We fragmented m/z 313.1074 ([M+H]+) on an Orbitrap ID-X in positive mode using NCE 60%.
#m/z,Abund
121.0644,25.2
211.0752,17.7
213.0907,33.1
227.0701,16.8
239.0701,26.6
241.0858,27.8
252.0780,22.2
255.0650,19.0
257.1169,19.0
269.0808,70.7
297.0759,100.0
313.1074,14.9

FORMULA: C18H16O5
CLASS: Phenylpropanoids and polyketides > Isoflavonoids
SMILES: COc1ccc(-c2coc3cc(OC)c(OC)cc3c2=O)cc1
NAME: 4',6,7-Trimethoxyisoflavone
REPORTED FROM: Myroxylon peruiferum
